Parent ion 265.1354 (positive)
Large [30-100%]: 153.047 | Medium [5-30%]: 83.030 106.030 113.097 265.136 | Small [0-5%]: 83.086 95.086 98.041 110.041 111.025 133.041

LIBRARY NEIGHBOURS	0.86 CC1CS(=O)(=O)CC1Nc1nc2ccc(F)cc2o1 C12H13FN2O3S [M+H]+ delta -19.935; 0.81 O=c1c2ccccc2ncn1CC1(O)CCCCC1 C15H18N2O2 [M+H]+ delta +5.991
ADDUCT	[M+H]+
NEUTRAL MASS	264.1274
CANDIDATE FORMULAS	C11H18F2N2O3 (-1.6 ppm), C14H17FN2O2 (+2.7 ppm), C12H22FO3P (-3.5 ppm), C9H18ClFN6 (+6.0 ppm); 13 CHNOPSFCl formulas within 10 ppm
FORMULA	C14H17FN2O2
RDBE	7
SMILES	CCCC1(Nc2nc3c(F)cccc3o2)CCOC1
INSTRUMENT	Bruker timsTOF Pro 2
COLLISION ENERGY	stepped 20/40/60 eV
CCS	157.0
